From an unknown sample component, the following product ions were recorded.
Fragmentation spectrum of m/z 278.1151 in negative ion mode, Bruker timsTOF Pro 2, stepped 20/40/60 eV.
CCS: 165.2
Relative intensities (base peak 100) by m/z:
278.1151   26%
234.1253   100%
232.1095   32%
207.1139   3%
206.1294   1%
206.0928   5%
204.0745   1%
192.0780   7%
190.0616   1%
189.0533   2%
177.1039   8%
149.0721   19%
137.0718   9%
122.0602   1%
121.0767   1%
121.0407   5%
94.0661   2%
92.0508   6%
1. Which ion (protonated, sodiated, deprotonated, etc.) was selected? [M-H]-
2. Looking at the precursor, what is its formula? C13H16N3O4-
3. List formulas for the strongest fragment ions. 234.1253 C12H16N3O2-, 232.1095 C12H14N3O2-, 149.0721 C8H9N2O-
4. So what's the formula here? C13H17N3O4
5. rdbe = 7
6. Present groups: carboxylic acid, amide, pyrrolidine
7. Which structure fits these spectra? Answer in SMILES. C(CC)n1nc(C(=O)N2CCCC2C(=O)O)ccc1=O
